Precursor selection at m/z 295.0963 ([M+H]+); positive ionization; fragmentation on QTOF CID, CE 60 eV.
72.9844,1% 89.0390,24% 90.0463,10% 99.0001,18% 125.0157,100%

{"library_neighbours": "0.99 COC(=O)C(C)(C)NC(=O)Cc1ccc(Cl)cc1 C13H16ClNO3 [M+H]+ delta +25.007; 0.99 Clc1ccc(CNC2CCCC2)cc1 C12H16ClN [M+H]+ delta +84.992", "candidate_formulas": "C8H18ClF3N4S (-0.9 ppm), C6H14F4N6OS (+1.5 ppm), C13H15ClN4O2 (+2.3 ppm), C19H15FS (+4.0 ppm), C11H19FN2O2S2 (+6.2 ppm); 47 CHNOPSFCl formulas within 10 ppm", "formula": "C13H15ClN4O2", "diagnostic_ions": "125.0157 = chlorobenzyl", "rdbe": "8", "smiles": "Cn1cc(CN(CC(=O)O)Cc2ccc(Cl)cc2)nn1"}
